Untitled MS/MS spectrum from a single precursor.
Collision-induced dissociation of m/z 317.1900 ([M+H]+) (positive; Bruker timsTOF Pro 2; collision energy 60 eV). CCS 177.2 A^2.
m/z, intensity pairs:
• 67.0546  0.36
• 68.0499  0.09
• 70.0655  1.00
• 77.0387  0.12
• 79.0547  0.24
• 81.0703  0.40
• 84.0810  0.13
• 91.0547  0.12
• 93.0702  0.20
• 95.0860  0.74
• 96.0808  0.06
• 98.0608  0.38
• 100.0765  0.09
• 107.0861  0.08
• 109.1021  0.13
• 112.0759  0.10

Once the [M+H]+ adduct is accounted for, M = 317.1900 - 1.0073 = 316.1827 Da.
Accurate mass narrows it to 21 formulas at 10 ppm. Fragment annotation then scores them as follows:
C13H22F2N6O +1.3 ppm, 100%
C15H28N2O3S +2.1 ppm, 100%
C16H21FN6 +4.9 ppm, 89%
C15H25FN2O4 +9.1 ppm, 100%
NOTE: C15H28N2O3S and C13H22F2N6O tie on coverage -> reporting C15H28N2O3S (+2.1 ppm, RDBE 3)
Sub-formulas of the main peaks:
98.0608 C5H8NO+, loss of C10H21NO2S
95.0860 C7H11+, loss of C8H18N2O3S
81.0703 C6H9+, loss of C9H20N2O3S
70.0655 C4H8N+, loss of C11H21NO3S; pyrrolinium (proline/pyrrolidine immonium)
67.0546 C5H7+, loss of C10H22N2O3S
Q: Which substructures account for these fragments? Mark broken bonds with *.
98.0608 *C(=O)N1CCCC1*
95.0860 *CC1CCCCC1
81.0703 *C1CCCCC1
70.0655 *C1CCCN1*
Compound: CS(=O)(=O)CCNC(=O)N1CCCC1CC1CCCCC1; Formula: C15H28N2O3S
